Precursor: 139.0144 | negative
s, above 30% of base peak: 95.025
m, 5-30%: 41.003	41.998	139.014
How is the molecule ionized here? [M-H]-. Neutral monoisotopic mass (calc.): 140.0222. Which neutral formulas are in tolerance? C3H6F2N2S (-2.1 ppm), C5H4N2O3 (-3.7 ppm). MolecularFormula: C5H4N2O3. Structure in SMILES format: O=C(O)c1cnc[nH]c1=O. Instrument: Orbitrap ID-X, MSn scans merged into one pseudo-MS2. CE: NCE 20/30/40/60 merged.
